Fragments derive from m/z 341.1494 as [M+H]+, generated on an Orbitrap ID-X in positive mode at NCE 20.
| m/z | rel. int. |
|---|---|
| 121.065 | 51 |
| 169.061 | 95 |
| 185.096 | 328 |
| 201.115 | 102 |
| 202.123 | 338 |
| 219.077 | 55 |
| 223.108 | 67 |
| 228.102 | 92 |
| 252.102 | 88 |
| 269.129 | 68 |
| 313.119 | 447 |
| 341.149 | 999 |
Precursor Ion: C19H21N2O4+
Formula: C19H20N2O4
Smiles: CCOc1nc(C(=O)N2CCCC3(C=Cc4ccccc4O3)C2)co1
